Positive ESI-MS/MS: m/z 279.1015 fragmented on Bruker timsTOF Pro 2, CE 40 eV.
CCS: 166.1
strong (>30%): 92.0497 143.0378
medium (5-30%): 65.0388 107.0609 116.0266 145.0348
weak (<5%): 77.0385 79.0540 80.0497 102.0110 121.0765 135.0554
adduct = [M+H]+
neutral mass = 278.0934
precursor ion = C13H16ClN4O+
fragments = 143.0378 C6H8ClN2+, 121.0765 C7H9N2+, 107.0609 C6H7N2+, 92.0497 C6H6N+, 80.0497 C5H6N+
formula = C13H15ClN4O
rdbe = 8
groups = amide, pyridine, pyrazole, aryl chloride
smiles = Cc1nn(CC(=O)NCc2cccnc2)c(C)c1Cl
